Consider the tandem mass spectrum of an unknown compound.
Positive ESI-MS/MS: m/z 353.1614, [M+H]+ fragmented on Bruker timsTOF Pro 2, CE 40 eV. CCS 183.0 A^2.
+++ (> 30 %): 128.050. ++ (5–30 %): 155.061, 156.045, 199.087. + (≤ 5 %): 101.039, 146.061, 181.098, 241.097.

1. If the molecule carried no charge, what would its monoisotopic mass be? 352.1535
2. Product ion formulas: 199.087 C12H11N2O+; 156.045 C10H6NO+; 155.061 C10H7N2+; 128.050 C9H6N+
3. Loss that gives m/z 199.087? C7H10N2O2
4. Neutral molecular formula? C19H20N4O3
5. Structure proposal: CC(C)c1nnc(C2CN(C(=O)c3nccc4ccccc34)CCO2)o1
